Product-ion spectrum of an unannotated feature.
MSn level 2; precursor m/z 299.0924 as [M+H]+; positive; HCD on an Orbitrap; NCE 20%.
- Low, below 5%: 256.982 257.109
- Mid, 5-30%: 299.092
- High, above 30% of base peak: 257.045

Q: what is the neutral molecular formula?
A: C17H14O5
Q: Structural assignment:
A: CC(C)Oc1ccc2c(=O)c3cc(C(=O)O)ccc3oc2c1
